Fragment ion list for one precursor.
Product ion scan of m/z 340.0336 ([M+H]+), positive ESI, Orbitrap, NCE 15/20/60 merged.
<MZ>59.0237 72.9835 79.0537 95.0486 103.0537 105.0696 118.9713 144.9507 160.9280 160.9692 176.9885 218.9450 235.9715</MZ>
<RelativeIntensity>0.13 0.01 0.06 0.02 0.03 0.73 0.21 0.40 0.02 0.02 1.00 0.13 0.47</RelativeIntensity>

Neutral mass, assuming [M+H]+: 340.0336 - 1.0073 = 339.0263 Da.
Exam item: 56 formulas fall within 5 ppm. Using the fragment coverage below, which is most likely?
C13H16Cl2FNO2S +0.1 ppm, 95%
C13H14N3O2PS2 -0.5 ppm, 100%
C12H10FN5O2S2 +1.0 ppm, 87%
C14H14ClN3OS2 -1.1 ppm, 100%
C11H12ClF2N3O3S +2.1 ppm, 95%
NOTE: C14H14ClN3OS2 and C13H14N3O2PS2 tie on coverage -> reporting C14H14ClN3OS2 (-1.1 ppm, RDBE 9)
Product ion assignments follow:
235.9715 C6H7ClN3OS2+, loss of C8H8
218.9450 C6H4ClN2OS2+, loss of C8H11N
176.9885 C5H6ClN2OS+, loss of C9H9NS
144.9507 C5H2ClOS+, loss of C9H13N3S
118.9713 C4H4ClS+, loss of C10H11N3OS
105.0696 C8H9+, loss of C6H6ClN3OS2
103.0537 C8H7+, loss of C6H8ClN3OS2
79.0537 C6H7+, loss of C8H8ClN3OS2
59.0237 CH3N2O+, loss of C13H12ClNS2
Suggested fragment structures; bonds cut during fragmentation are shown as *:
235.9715 *NC(=S)NNC(=O)c1ccc(Cl)s1
218.9450 *C(=S)NNC(=O)c1ccc(Cl)s1
176.9885 *NNC(=O)c1ccc(Cl)s1
144.9507 *C(=O)c1ccc(Cl)s1
Class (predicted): Organoheterocyclic compounds > Thiophenes > Thiophene carboxylic acids and derivatives
It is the C14H14ClN3OS2 compound drawn as CC(NC(=S)NNC(=O)c1ccc(Cl)s1)c1ccccc1.
